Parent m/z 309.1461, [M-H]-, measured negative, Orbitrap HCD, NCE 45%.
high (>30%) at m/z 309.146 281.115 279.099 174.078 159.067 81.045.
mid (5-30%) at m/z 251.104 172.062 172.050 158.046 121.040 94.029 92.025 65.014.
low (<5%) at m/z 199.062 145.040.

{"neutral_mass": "310.1542", "fragments": "281.115 C14H13N6O-, 279.099 C14H11N6O-, 174.078 C8H8N5-, 159.067 C8H7N4-, 81.045 C4H5N2-", "neutral_losses": "C2H4 (ethylene) to 281.115", "formula": "C16H18N6O", "rdbe": "11", "smiles": "CCOc1ccc(CNc2cc(-n3ccnc3C)ncn2)cn1"}
